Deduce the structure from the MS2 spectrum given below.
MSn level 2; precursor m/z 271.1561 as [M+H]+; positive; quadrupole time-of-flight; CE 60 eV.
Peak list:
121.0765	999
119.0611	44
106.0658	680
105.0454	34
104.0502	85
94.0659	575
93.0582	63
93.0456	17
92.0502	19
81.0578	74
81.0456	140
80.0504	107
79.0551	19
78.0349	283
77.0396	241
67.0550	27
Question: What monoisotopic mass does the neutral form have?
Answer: 270.1481
Question: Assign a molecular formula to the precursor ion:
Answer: C15H19N4O+
Question: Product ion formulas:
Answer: 121.0765 C7H9N2+; 106.0658 C7H8N+; 94.0659 C6H8N+
Question: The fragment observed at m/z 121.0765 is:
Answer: C7H9N2+
Question: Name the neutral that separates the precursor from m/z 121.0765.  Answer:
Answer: C8H10N2O
Question: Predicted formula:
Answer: C15H18N4O
Question: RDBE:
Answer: 9
Question: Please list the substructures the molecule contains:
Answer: amide, pyridine, pyrazole
Question: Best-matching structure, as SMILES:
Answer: O=C(NCCc1ccccn1)C1CCCc2[nH]ncc21
